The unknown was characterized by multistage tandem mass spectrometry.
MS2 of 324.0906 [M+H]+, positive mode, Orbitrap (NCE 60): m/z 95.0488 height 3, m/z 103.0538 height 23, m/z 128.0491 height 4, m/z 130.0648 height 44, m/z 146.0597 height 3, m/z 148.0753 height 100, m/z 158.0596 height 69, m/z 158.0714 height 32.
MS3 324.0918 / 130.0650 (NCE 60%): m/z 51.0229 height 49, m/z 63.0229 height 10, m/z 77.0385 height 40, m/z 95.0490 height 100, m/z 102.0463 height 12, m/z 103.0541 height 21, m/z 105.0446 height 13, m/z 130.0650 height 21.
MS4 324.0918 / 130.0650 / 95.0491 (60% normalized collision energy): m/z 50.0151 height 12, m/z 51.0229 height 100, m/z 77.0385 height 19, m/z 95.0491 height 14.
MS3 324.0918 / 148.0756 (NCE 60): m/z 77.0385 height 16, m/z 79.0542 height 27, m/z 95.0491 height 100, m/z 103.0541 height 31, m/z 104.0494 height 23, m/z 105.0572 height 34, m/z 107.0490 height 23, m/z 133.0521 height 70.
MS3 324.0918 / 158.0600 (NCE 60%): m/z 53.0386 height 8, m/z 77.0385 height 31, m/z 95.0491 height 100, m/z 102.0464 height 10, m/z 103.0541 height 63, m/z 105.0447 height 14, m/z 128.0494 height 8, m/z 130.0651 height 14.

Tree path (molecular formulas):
C16H14N5OS+, minus C7H6N4OS gives C9H8N+
C16H14N5OS+, minus C6H6N4S gives C10H8NO+
Q: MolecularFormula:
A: C16H13N5OS
Q: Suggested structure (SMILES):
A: Cn1ccc2c(C(=O)Nc3cn[nH]c3-c3nccs3)cccc21
